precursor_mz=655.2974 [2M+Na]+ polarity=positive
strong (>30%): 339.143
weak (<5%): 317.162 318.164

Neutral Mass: 316.1535
Formula: C16H20N4O3
Fragments: 339.143 C16H20N4NaO3+
Instrument: Bruker timsTOF Pro 2
Collision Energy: stepped 20/40/60 eV
Ccs: 249.6
